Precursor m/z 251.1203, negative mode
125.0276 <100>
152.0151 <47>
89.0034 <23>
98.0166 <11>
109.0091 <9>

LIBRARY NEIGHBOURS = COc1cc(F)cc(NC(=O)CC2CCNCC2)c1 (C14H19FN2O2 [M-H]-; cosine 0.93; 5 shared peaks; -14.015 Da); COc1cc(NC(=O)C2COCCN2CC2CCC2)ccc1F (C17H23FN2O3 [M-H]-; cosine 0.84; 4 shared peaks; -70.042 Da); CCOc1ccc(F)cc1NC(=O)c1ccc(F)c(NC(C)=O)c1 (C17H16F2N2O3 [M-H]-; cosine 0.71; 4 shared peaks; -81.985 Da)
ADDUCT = [M-H]-
FORMULA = C13H17FN2O2
FRAGMENTS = 152.0151 C7H3FNO2-; 109.0091 C6H2FO-; 89.0034 C6HO-
SMILES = COc1cc(F)cc(NC(=O)C2CCCCN2)c1
INSTRUMENT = Bruker timsTOF Pro 2
COLLISION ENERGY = 60 eV
CCS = 160.5
